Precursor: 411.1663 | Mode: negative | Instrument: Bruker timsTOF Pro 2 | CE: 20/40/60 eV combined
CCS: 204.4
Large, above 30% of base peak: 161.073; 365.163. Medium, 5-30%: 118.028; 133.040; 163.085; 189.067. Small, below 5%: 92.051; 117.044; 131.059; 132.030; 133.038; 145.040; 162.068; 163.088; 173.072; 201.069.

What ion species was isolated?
[M+HCOO]-
exact_mass_neutral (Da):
366.1692
Assign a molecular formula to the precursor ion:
C21H23N4O5-
Peak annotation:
365.163 C20H21N4O3-; 189.067 C10H9N2O2-; 161.073 C9H9N2O-
Fragment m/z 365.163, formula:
C20H21N4O3-
Determine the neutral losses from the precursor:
CH2O2 (formic acid from the adduct) to 365.163
What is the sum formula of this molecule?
C20H22N4O3
Number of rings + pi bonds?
12
What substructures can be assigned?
amide, benzene ring, imidazole
Candidate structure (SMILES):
CCNC(=O)c1cccc(NC(=O)Cn2c(=O)n(CC)c3ccccc32)c1
